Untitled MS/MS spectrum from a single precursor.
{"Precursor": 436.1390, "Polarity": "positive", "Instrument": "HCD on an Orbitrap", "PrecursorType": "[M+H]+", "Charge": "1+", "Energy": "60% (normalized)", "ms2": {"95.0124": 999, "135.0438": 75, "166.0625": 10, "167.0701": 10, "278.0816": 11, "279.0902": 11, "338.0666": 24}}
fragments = 135.0438 C8H7O2+; 95.0124 C5H3O2+
formula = C24H21NO7
smiles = COc1cc(-c2c(NC(=O)c3ccco3)oc3c(C)cccc3c2=O)cc(OC)c1OC
